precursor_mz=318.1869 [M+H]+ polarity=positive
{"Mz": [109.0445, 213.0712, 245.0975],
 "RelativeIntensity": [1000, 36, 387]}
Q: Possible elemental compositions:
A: C10H26F2N5O2P (+1.3 ppm), C19H24FNO2 (+1.6 ppm), C16H25F2NO3 (-2.0 ppm), C9H25F2N7OS (-4.1 ppm); 10 CHNOPSFCl formulas within 5 ppm
Q: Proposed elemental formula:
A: C19H24FNO2
Q: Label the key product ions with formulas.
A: 245.0975 C15H14FO2+; 213.0712 C14H10FO+; 109.0445 C7H6F+
Q: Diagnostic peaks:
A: 109.0445 = fluorobenzyl
Q: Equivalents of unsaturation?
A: 8
Q: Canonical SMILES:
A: COc1cc(CNC(C)(C)C)ccc1OCc1ccccc1F
Q: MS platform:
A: Orbitrap ID-X
Q: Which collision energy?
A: 20% (normalized)
